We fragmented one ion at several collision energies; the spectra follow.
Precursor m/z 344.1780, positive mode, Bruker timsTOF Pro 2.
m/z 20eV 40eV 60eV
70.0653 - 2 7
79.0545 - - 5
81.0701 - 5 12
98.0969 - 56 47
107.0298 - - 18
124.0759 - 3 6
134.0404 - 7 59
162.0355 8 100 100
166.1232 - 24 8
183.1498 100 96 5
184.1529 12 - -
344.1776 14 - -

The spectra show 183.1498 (C10H19N2O+) as the strongest signal at low energy, with 162.0355 (C9H5FNO+) taking its place at high energy.
Question: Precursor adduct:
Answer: [M+H]+
Question: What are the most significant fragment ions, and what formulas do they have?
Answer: 183.1498 C10H19N2O+, 166.1232 C10H16NO+, 162.0355 C9H5FNO+, 134.0404 C8H5FN+, 98.0969 C6H12N+, 81.0701 C6H9+
Question: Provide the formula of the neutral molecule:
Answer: C19H22FN3O2
Question: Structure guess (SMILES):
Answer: O=C(c1c[nH]c2cccc(F)c12)N1CCCC(N2CCCC2=O)CC1
